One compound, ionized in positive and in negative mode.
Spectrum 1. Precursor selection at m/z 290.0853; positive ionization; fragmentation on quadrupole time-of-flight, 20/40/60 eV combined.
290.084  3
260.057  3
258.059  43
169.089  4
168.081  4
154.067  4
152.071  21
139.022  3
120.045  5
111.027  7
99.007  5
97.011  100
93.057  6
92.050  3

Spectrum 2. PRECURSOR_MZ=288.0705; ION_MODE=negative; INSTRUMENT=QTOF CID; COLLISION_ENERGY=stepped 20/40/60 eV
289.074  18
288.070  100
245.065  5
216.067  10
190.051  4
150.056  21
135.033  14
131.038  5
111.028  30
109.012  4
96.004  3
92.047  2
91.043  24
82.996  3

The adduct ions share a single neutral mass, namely 289.0780 from 290.0853 as [M+H]+, 289.0778 from 288.0705 as [M-H]-.
Determine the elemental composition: C15H15NO3S
Top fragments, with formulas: from the [M+H]+ precursor, 258.059 C14H12NO2S+, 152.071 C8H10NO2+, 111.027 C6H7S+, 97.011 C5H5S+, 93.057 C6H7N+
Report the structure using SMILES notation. COC(=O)c1cccc(NC(=O)CCc2cccs2)c1
